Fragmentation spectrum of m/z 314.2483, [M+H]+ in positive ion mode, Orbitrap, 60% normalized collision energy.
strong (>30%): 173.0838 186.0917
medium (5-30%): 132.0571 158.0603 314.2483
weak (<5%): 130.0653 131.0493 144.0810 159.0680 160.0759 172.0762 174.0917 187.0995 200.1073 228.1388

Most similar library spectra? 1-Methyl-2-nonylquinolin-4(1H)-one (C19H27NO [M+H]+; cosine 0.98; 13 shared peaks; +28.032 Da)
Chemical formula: C21H31NO
Annotate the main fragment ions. 200.1073 C13H14NO+; 187.0995 C12H13NO+; 186.0917 C12H12NO+; 174.0917 C11H12NO+; 173.0838 C11H11NO+; 159.0680 C10H9NO+; 158.0603 C10H8NO+
Identify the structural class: Quinolines and derivatives / Quinolones and derivatives
Structure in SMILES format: CCCCCCCCCCCc1cc(=O)c2ccccc2n1C
What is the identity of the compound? 1-Methyl-2-undecylquinolin-4(1H)-one
Occurrence, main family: Rutaceae
